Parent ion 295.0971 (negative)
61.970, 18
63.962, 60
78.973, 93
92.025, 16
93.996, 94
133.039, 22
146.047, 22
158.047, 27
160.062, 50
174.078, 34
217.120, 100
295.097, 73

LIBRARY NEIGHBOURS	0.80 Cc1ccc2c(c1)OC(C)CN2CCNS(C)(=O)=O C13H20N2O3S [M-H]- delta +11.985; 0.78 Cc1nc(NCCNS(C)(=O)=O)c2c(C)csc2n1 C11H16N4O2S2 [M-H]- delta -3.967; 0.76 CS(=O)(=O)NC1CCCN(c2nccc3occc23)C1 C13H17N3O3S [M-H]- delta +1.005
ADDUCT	[M-H]-
FORMULA	C11H16N6O2S
SMILES	CC1CN(c2ncnc3nc[nH]c23)CCN1S(C)(=O)=O
INSTRUMENT	Orbitrap ID-X, MSn scans merged into one pseudo-MS2
COLLISION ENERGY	merged NCE 20/40/45/60
